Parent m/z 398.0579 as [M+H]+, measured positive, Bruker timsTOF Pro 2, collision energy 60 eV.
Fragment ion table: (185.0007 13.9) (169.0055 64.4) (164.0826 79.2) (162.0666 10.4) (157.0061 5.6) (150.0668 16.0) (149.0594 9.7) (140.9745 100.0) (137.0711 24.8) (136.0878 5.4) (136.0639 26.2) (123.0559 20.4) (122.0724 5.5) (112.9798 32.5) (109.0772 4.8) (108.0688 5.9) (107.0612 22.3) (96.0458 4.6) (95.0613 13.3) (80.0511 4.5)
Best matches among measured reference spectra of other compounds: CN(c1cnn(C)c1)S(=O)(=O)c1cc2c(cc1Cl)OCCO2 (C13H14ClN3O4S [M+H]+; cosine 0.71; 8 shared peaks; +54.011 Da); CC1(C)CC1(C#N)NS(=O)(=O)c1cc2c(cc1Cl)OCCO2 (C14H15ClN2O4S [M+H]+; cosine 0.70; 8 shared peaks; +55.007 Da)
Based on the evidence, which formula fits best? C16H16ClN3O5S
Peak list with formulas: 169.0055 C8H6ClO2+, 164.0826 C8H10N3O+, 150.0668 C7H8N3O+, 140.9745 C6H2ClO2+, 137.0711 C7H9N2O+, 123.0559 C6H7N2O+, 107.0612 C6H7N2+, 95.0613 C5H7N2+
How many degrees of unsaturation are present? 10
Deduced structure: Cn1cnc2c(c1=O)CCN(S(=O)(=O)c1cc3c(cc1Cl)OCCO3)C2
